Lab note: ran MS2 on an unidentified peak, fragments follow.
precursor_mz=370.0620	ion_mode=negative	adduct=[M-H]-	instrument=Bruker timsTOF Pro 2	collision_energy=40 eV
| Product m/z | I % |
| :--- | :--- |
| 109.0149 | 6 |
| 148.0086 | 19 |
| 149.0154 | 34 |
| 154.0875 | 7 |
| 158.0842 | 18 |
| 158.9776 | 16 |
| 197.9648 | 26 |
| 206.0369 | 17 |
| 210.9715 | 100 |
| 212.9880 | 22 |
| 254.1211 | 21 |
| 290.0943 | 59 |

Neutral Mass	371.0691
Precursor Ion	C17H18Cl2NO4-
Formula	C17H19Cl2NO4
Groups	carboxylic acid; amide; benzene ring; aryl chloride
Smiles	O=C(O)CN(C(=O)C1CC1c1ccc(Cl)cc1Cl)C1CCOCC1
